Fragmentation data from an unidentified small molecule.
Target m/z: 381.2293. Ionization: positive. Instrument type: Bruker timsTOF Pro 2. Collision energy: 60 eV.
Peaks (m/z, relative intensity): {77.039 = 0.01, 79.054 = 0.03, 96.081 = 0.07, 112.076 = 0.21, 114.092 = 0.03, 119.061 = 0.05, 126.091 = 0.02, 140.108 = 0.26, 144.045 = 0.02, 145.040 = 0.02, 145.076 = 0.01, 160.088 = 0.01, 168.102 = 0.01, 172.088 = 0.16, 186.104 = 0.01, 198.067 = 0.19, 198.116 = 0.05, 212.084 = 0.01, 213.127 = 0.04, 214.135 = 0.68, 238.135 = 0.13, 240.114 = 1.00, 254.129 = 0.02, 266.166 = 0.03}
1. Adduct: [M+H]+
2. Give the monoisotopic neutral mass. 380.2212
3. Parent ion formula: C22H29N4O2+
4. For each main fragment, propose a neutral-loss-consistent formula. 240.114 C14H14N3O+, 214.135 C13H16N3+, 140.108 C8H14NO+
5. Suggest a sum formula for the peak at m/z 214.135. C13H16N3+
6. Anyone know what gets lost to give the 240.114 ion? C8H15NO
7. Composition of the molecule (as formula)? C22H28N4O2
8. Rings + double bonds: 11
9. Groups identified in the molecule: amide; tertiary amine; benzene ring; morpholine; imidazole
10. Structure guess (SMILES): O=C(Nc1ccc(-c2ncc3n2CCCC3)cc1)C1(N2CCOCC2)CCC1
11. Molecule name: N-(4-{5H,6H,7H,8H-imidazo[1,5-a]pyridin-3-yl}phenyl)-1-(morpholin-4-yl)cyclobutane-1-carboxamide
